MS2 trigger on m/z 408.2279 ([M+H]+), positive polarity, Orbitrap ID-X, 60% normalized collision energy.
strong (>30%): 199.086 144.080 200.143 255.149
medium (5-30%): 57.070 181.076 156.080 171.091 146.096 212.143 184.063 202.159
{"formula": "C24H29N3O3", "smiles": "COc1ccc(OC)c(NC(=O)N2CCc3cn(CC(C)C)c4cccc(c34)C2)c1", "name": "N-(2,5-dimethoxyphenyl)-1-isobutyl-1,3,4,6-tetrahydro-5H-azepino[5,4,3-cd]indole-5-carboxamide"}
